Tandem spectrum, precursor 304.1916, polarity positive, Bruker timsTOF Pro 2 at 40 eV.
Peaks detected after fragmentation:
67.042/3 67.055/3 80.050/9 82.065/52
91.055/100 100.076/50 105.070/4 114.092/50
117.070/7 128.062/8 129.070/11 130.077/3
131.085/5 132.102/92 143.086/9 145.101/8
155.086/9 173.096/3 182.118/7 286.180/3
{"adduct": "[M+H]+", "neutral_mass": "303.1834", "precursor_ion": "C18H26NO3+", "fragments": "132.102 C6H14NO2+, 91.055 C7H7+, 82.065 C5H8N+", "diagnostic_ions": "91.055 = benzyl/tropylium", "formula": "C18H25NO3", "rdbe": "7", "groups": "amide; alcohol; methoxy; benzene ring; pyrrolidine", "smiles": "COC1CC(CO)N(C(=O)CC2CC(c3ccccc3)C2)C1"}
